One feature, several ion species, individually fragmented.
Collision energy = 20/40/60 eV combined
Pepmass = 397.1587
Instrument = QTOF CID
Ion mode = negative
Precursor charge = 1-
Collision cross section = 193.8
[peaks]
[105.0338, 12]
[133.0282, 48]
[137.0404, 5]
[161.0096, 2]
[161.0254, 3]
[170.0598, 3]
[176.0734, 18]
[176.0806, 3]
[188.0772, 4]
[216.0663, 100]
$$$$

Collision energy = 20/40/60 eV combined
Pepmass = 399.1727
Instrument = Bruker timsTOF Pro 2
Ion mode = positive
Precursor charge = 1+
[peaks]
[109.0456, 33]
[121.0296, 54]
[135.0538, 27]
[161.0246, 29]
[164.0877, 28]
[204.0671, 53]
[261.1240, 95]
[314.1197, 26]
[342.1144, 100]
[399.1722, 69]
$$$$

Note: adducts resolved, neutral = 398.1660 from 397.1587 as [M-H]-, 398.1654 from 399.1727 as [M+H]+.
Question: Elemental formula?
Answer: C22H23FN2O4
Question: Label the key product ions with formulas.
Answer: from the [M+H]+ precursor, 342.1144 C19H17FNO4+, 314.1197 C18H17FNO3+, 164.0877 C10H11FN+, 109.0456 C7H6F+
Question: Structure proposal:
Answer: O=C(NC1CC1)c1cccc(OCC(=O)N2CCOC(c3ccc(F)cc3)C2)c1
